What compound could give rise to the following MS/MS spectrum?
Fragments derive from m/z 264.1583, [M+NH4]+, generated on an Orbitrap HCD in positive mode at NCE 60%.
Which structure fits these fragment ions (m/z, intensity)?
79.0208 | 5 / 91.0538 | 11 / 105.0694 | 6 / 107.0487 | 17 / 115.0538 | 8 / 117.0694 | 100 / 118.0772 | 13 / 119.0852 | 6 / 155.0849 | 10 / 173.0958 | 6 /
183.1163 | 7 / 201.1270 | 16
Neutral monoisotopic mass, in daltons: 246.1256
Give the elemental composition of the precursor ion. C15H22NO3+
What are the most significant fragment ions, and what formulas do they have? 201.1270 C14H17O+, 183.1163 C14H15+, 155.0849 C12H11+, 118.0772 C9H10+, 117.0694 C9H9+, 115.0538 C9H7+, 107.0487 C7H7O+, 91.0538 C7H7+
What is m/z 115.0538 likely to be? C9H7+
The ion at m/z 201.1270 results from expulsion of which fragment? CH5NO2
Class-specific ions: 91.0538 = benzyl/tropylium
Formula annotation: C15H18O3
DBE: 7
Which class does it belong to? Phenylpropanoids and polyketides / Phenylpropanoic acids
What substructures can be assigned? carboxylic acid, ketone, benzene ring
Identity: Loxoprofen
Connectivity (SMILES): CC(C(=O)O)c1ccc(CC2CCCC2=O)cc1
